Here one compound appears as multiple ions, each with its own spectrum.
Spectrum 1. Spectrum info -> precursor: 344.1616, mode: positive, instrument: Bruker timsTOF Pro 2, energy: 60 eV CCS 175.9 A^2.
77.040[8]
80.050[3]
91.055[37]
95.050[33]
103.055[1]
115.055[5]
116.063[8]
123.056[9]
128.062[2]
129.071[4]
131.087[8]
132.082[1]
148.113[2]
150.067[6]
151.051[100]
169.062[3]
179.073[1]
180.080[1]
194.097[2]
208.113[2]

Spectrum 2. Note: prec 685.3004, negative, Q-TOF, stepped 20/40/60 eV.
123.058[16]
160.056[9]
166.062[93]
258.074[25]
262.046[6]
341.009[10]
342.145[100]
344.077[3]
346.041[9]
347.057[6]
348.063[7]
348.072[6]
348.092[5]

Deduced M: 343.1543 from 344.1616 as [M+H]+, 343.1538 from 685.3004 as [2M-H]-.
MolecularFormula: C18H21N3O4. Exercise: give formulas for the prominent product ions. from the [2M-H]- precursor, 342.145 C18H20N3O4-, 166.062 C7H8N3O2-, 123.058 C6H7N2O-. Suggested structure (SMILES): CCC(CNC(=O)c1c(C)c(C)n[nH]c1=O)(C(=O)O)c1ccccc1.
